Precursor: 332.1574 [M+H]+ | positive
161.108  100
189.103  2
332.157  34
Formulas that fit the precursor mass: C18H19F2N3O (+1.5 ppm), C13H28ClFNO3P (+6.6 ppm), C11H25NO10 (+6.9 ppm), C11H24F2N3O4P (+8.7 ppm); 41 CHNOPSFCl formulas within 10 ppm
Neutral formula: C18H19F2N3O
Title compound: N-[(2,5-difluorophenyl)methyl]-1-[(pyridin-2-yl)methyl]pyrrolidine-2-carboxamide
Any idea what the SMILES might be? O=C(NCc1cc(F)ccc1F)C1CCCN1Cc1ccccn1
Instrument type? Bruker timsTOF Pro 2
Collision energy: 20 eV
Collision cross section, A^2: 177.1
